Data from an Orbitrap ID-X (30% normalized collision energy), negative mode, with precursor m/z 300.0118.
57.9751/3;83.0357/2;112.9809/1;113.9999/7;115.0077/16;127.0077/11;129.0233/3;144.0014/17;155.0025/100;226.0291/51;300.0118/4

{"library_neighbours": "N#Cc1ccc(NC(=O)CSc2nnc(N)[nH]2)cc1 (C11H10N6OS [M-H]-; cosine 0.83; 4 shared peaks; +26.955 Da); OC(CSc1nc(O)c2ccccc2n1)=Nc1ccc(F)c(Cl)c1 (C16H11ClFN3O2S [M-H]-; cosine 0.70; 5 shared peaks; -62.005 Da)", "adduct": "[M-H]-", "formula": "C10H9ClFN5OS", "class": "Anilides", "groups": "amide; thioether; benzene ring; aryl fluoride; aryl chloride", "smiles": "Nc1nc(SCC(=O)Nc2ccc(F)c(Cl)c2)n[nH]1"}
